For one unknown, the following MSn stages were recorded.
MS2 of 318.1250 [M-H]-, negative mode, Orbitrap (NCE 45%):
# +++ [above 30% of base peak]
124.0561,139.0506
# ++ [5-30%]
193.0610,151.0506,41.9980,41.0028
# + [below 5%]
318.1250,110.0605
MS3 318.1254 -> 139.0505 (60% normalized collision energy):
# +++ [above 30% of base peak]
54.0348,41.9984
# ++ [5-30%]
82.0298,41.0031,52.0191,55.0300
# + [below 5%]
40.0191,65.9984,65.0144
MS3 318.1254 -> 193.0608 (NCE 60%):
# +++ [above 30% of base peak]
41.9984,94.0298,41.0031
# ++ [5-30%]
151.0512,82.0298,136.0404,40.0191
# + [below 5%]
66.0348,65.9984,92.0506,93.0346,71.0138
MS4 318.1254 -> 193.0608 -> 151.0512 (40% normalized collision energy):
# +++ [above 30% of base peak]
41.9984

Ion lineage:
C16H17FN3O3- -(C10H10FNO)-> C6H7N2O2-
C16H17FN3O3- -(C7H8FN)-> C9H9N2O3- -(C2H2O)-> C7H7N2O2-
1. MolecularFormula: C16H18FN3O3
2. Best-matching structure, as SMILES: c1cc(NC(=O)CCc2c(C)[nH]c(=O)n(C)c2=O)cc(F)c1C
